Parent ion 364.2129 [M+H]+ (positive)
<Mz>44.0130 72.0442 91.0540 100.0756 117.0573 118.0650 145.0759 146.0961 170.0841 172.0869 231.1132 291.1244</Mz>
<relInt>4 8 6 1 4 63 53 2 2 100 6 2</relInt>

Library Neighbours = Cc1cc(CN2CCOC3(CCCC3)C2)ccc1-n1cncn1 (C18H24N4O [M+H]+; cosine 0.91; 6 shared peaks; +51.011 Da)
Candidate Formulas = C13H26F5N5O (-0.4 ppm), C21H25N5O (-0.8 ppm), C18H26FN5O2 (-3.9 ppm); 15 CHNOPSFCl formulas within 5 ppm
Formula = C21H25N5O
Fragments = 172.0869 C10H10N3+; 145.0759 C9H9N2+; 118.0650 C8H8N+
Groups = amide; aniline nitrogen; benzene ring
Smiles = CCN(CC)C(=O)c1ccc(NCc2ccc(-n3cncn3)c(C)c2)cc1
Instrument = Orbitrap ID-X
Collision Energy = NCE 60
